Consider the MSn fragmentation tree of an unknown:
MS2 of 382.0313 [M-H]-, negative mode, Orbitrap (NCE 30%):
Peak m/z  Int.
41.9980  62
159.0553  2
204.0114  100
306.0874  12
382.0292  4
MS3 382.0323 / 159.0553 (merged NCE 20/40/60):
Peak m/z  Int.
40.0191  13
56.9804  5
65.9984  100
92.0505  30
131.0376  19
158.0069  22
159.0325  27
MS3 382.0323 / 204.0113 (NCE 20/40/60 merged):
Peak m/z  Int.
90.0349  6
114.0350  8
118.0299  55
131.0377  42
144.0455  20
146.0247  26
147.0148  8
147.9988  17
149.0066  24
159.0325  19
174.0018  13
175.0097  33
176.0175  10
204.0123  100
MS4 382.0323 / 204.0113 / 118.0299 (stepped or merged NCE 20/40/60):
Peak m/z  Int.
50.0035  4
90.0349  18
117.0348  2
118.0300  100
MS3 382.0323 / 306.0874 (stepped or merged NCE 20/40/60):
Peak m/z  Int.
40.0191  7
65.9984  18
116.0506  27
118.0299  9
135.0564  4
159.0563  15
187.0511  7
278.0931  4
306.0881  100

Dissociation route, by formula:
C18H12N3O3S2-, minus C9H5NO2S2 gives C9H7N2O-
- Which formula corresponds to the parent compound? C18H13N3O3S2
- Can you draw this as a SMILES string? c1cccc(-n2c3c(sc2=S)C(=O)NC(c2ccc4c(c2)OCO4)N3)c1
